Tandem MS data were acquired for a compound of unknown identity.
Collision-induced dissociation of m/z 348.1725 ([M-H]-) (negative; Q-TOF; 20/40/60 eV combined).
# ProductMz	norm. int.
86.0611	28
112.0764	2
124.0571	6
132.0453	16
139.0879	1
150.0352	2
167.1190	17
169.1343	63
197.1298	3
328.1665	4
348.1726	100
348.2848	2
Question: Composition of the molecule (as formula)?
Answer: C18H24FN3O3
Question: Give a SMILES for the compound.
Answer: Cc1ccc(F)c(NC(=O)C(=O)N2CCCC(NC(=O)C(C)C)C2)c1
